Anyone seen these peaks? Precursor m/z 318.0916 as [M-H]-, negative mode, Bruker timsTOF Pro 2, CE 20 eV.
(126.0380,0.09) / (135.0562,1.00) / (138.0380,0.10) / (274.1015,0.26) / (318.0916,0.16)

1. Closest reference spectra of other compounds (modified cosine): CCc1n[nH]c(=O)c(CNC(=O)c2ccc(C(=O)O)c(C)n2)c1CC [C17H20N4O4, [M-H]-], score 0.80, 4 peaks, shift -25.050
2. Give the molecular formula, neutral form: C15H17N3O3S
3. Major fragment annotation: 274.1015 C14H16N3OS-; 138.0380 C7H8NS-; 135.0562 C7H7N2O-
4. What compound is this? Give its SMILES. CCc1cnc(CCNC(=O)c2ccc(C(=O)O)c(C)n2)s1
5. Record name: 6-{[2-(5-ethyl-1,3-thiazol-2-yl)ethyl]carbamoyl}-2-methylpyridine-3-carboxylic acid
